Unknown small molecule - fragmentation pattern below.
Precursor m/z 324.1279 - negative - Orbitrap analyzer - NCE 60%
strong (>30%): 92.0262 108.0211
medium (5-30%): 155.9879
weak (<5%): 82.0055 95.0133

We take [M-H]-, so the intact neutral weighs 324.1279 + 1.0073 = 325.1352 Da.
Of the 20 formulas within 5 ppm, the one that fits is C16H23NO4S (+1.2 ppm, RDBE 6).
The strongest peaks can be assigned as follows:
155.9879 C6H4O3S-, loss of C10H18NO
92.0262 C6H4O-, loss of C10H18NO3S
Bond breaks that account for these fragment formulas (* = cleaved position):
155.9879 *S(=O)(=O)c1ccc(O)cc1
92.0262 *c1ccc(O)cc1
With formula C16H23NO4S, the structure that explains the spectrum is CC1CCC(N(C)C(=O)CS(=O)(=O)c2ccc(O)cc2)CC1.
